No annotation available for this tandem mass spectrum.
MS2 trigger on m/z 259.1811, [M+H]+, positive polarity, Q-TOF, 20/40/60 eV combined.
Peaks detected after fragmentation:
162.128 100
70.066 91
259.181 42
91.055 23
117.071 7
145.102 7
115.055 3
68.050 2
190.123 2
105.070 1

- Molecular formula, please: C16H22N2O
- Deduced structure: C1CCC(C(=O)N2CCCC2Cc2ccccc2)N1
